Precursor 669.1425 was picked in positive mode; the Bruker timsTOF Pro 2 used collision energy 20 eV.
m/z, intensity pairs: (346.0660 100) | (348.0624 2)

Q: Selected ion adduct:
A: [2M+Na]+
Q: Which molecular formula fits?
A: C14H17N3O2S2
